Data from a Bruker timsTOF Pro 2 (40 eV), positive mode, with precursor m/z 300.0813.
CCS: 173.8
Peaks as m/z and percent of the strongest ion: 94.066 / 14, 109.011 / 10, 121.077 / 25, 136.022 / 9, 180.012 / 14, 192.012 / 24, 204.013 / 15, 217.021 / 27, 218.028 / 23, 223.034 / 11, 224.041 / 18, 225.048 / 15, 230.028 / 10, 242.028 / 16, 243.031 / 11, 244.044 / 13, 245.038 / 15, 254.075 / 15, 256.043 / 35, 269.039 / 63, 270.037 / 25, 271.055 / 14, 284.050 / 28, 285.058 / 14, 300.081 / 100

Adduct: [M+H]+
Neutral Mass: 299.0728
Neutral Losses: CH2O2 (formic acid (or H2O + CO)) to 254.075
Formula: C15H13N3O2S
Rdbe: 11
Smiles: Cc1c(C=Cc2nc3ccc(C(=O)O)cc3s2)cnn1C
